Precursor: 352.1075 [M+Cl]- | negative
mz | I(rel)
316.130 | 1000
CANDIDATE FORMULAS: C16H25ClFNS (+0.2 ppm), C8H21ClFN7O3 (+0.8 ppm), C16H19N3O4 (+1.7 ppm); 21 CHNOPSFCl formulas within 5 ppm
FORMULA: C16H19N3O4
SMILES: c1n[nH]c2ccc(C(=O)N(CCC(=O)O)CC3CCCO3)cc12
INSTRUMENT: Orbitrap ID-X
COLLISION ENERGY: NCE 15
